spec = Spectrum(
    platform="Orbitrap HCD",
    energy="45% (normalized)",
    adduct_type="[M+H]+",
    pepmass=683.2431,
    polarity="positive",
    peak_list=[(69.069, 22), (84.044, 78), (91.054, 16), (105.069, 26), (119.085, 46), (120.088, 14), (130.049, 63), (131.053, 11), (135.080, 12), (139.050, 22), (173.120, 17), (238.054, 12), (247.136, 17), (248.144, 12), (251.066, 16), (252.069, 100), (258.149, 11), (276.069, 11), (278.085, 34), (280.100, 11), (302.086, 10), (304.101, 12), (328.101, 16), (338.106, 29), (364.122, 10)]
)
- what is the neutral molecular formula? C35H42N2O8S2
- 2D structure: CCN1C(=CC=CC=CC=CC2=[N+](CCCCCC(=O)O)c3ccc(S(=O)(=O)O)cc3C2(C)C)C(C)(C)c2cc(S(=O)(=O)[O-])ccc21
